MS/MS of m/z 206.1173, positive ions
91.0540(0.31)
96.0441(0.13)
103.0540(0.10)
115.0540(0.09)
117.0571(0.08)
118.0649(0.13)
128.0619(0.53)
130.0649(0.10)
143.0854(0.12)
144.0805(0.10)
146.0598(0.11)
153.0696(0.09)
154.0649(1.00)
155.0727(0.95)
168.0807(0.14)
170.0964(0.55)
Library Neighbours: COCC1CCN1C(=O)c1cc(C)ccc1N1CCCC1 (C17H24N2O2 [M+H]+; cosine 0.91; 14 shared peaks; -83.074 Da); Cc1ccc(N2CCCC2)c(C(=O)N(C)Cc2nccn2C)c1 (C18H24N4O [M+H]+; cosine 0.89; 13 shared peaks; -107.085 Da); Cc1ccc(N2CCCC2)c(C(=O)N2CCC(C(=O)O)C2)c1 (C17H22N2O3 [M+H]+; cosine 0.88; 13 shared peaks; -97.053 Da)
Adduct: [M+H]+
Formula: C12H15NO2
Fragments: 170.0964 C12H12N+; 155.0727 C11H9N+; 154.0649 C11H8N+
Smiles: Cc1ccc(N2CCCC2)c(C(=O)O)c1
Instrument: Orbitrap ID-X
Collision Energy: NCE 60%
